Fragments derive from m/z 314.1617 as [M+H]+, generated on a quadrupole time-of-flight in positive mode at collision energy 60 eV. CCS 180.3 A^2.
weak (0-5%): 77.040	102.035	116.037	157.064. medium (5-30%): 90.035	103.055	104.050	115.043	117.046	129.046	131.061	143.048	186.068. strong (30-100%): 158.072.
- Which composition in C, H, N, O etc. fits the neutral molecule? C16H19N5O2
- Compound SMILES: N1(C(=O)c2ccc(-c3ncn(C)n3)cc2)CCN(C)C(=O)C1C
